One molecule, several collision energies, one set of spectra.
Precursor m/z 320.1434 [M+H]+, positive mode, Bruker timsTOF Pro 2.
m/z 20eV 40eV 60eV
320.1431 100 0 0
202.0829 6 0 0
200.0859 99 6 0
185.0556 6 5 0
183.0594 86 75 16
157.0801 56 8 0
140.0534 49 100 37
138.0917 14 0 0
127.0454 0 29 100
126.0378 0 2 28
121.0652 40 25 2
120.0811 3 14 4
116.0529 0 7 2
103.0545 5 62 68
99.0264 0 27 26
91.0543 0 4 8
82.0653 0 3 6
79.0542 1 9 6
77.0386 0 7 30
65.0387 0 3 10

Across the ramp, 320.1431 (C16H22N3O2S+) is the base peak at the low end and 127.0454 (C6H9NS+) at the high end.
Question: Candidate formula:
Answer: C16H21N3O2S
Question: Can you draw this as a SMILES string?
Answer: Cc1nc(C)c(CCNC(=O)NC(CO)c2ccccc2)s1
